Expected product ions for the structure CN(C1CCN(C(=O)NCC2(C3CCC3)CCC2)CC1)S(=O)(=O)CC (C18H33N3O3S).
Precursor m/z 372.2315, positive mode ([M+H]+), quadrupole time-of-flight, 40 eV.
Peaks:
81.0707[4](C6H9+) 84.0815[100](C5H10N+) 110.0607[3](C6H8NO+) 113.0718[2](C5H9N2O+) 124.0432[2](C3H10NO2S+) 127.0875[3](C6H11N2O+) 141.1029[2](C7H13N2O+) 176.0752[2](C7H14NO2S+) 205.0650[18] 207.1168[6] 233.0961[3]
CCS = 185.9
